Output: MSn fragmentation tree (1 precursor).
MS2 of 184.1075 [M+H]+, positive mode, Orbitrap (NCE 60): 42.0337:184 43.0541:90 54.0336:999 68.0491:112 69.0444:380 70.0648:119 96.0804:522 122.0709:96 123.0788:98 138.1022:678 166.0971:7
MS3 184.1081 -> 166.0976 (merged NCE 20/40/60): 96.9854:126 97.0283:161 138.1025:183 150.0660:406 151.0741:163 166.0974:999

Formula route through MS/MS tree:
C8H14N3O2+ -(H2O)-> C8H12N3O+
Q: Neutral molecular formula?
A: C8H13N3O2
Q: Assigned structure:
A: CC(C)c1nc(CC(=O)O)n(C)n1
